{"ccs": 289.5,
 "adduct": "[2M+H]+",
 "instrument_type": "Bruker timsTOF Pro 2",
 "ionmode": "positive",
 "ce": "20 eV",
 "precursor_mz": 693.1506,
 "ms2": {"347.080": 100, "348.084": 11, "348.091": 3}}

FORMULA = C17H15ClN2O4
FRAGMENTS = 347.080 C17H16ClN2O4+
